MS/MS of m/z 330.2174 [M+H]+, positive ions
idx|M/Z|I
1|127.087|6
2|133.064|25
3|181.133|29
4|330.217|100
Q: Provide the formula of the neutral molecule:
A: C19H27N3O2
Q: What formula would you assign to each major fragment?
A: 181.133 C10H17N2O+, 133.064 C9H9O+, 127.087 C6H11N2O+
Q: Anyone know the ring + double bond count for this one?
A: 8
Q: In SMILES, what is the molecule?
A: C1CC(NC(=O)c2ccccc2CC)CCN1C1CCN(C)C1=O
Q: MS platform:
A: Orbitrap ID-X
Q: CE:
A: NCE 20
